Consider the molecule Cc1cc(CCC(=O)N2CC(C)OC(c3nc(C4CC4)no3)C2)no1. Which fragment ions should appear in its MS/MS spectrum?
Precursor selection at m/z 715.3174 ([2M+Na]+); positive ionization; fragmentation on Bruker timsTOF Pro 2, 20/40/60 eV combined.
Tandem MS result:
369.153 : 1.00
CCS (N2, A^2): 248.0
